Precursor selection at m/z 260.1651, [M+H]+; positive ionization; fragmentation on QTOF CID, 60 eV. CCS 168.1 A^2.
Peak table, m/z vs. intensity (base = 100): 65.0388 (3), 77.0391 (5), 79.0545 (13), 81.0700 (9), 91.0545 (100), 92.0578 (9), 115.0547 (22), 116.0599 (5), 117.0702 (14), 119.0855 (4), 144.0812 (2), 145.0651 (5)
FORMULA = C16H21NO2
SMILES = O=C(NC1CCC(O)CC1)c1ccc2c(c1)CCC2
